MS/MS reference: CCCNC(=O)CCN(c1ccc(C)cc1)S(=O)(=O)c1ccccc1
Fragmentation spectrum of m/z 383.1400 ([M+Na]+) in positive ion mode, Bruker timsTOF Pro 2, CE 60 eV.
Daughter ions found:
- Strong [over 30%]: 95.035 [C3H6NNaO+], 108.043 [C4H7NNaO+], 123.066 [C5H10NNaO+]
- Medium [5 to 30%]: 67.055, 106.068, 108.047, 145.090 [C10H11N+], 159.074
CCS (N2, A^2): 191.5
